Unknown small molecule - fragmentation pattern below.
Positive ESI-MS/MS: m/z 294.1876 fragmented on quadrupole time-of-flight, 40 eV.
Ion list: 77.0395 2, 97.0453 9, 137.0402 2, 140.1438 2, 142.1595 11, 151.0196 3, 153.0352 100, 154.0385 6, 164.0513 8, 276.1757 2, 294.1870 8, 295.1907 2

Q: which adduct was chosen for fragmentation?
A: [M+H]+
Q: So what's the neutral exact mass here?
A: 293.1791
Q: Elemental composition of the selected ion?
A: C17H25FNO2+
Q: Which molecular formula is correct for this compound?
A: C17H24FNO2
Q: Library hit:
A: 5-fluoro-2-{[4-methyl-4-(propan-2-yl)piperidin-1-yl]methyl}benzoic acid
Q: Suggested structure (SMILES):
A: CC(C)C1(C)CCN(Cc2ccc(F)cc2C(=O)O)CC1
